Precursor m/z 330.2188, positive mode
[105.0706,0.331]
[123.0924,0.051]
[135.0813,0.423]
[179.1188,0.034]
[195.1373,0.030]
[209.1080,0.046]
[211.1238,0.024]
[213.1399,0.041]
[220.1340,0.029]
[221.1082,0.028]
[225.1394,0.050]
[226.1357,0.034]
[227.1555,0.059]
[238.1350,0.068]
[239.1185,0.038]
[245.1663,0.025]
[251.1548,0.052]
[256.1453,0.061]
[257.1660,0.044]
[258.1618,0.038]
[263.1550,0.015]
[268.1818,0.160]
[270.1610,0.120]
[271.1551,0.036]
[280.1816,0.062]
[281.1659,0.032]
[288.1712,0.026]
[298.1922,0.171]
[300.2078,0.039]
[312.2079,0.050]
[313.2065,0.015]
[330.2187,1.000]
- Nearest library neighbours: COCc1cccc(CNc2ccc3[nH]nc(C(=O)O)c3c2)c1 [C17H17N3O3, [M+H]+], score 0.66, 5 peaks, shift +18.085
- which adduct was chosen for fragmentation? [M+H]+
- Candidate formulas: C19H27N3O2 (+3.6 ppm), C14H28ClN7 (+6.2 ppm), C14H25F2N7 (-7.4 ppm); 19 CHNOPSFCl formulas within 10 ppm
- Which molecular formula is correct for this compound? C19H27N3O2
- Which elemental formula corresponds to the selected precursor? C19H28N3O2+
- Losses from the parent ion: CH4O (methanol) to 298.1922
- Proposed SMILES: COCc1cccc(CNC2CCOC2c2ccnn2C(C)C)c1
- MS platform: Bruker timsTOF Pro 2
- Collision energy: 20 eV
- Collision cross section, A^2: 185.5
